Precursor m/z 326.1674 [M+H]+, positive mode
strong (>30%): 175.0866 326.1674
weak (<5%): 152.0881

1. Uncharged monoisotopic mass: 325.1602
2. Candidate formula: C16H21F2N3O2
3. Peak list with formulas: 175.0866 C10H11N2O+, 152.0881 C6H12F2NO+
4. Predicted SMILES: c1c(NC(=O)N2CCC(F)(F)C(CO)C2)cnc2c1CCCC2
5. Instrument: Orbitrap ID-X
6. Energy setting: 20% (normalized)
